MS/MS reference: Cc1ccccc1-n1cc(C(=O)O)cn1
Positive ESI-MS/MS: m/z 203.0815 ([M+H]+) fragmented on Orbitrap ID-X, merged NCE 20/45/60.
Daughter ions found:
over 30%:
91.054,203.081
5 to 30%:
65.038,117.057,118.065,130.065,132.081,157.076,159.092,185.071
up to 5%:
103.054,105.070,109.065,115.054,142.065,158.060
